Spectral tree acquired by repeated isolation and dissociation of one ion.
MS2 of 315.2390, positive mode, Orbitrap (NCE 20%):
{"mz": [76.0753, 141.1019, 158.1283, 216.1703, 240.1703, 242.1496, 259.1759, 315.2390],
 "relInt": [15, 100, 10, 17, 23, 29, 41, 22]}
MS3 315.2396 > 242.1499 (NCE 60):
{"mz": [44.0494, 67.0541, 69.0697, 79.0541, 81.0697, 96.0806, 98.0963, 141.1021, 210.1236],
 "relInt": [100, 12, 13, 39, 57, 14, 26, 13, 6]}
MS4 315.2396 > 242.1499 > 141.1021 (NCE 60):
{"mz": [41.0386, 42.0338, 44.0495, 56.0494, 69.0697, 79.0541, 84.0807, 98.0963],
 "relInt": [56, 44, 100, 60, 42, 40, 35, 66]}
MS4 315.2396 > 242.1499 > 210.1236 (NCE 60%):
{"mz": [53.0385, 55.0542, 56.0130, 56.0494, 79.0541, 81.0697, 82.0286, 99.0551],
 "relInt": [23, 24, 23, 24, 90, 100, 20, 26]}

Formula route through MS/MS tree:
C15H31N4O3+ -(C4H11N)-> C11H20N3O3+ -(C4H7NO2)-> C7H13N2O+
C15H31N4O3+ -(C4H11N)-> C11H20N3O3+ -(CH4O)-> C10H16N3O2+
Which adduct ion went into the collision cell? [M+H]+. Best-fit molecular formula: C15H30N4O3. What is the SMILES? COCCNC(=O)NCC1CCN(C(=O)NC(C)(C)C)CC1.
